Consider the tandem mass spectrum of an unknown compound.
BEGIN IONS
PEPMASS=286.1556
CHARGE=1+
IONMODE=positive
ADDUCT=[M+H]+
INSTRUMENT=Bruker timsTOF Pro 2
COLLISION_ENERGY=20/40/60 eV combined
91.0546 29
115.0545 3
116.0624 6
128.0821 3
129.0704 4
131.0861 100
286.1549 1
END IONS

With [M+H]+ as the ion type, we get M = 286.1556 - 1.0073 = 285.1483.
21 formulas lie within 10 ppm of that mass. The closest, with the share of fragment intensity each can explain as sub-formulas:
C13H20FN3O3 -1.9 ppm, 95%
C16H19N3O2 +2.1 ppm, 100%
C9H16FN9O +7.5 ppm, 100%
C13H23N3O2S -9.7 ppm, 95%
Rather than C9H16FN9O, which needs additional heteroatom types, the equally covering C16H19N3O2 is selected (+2.1 ppm, RDBE 9).
Main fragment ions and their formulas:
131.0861 C10H11+, loss of C6H9N3O2
129.0704 C10H9+, loss of C6H11N3O2
128.0821 C5H10N3O+, loss of C11H10O
116.0624 C9H8+, loss of C7H12N3O2
91.0546 C7H7+, loss of C9H13N3O2; benzyl/tropylium
Fragment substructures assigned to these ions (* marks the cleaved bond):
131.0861 *C1CCCc2ccccc21
129.0704 *C1CCCc2ccccc21
128.0821 *NC(C)c1nc(C)no1
116.0624 *CCCc1ccccc1*
Formula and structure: C16H19N3O2; Cc1noc(C(C)NC(=O)C2CCCc3ccccc32)n1
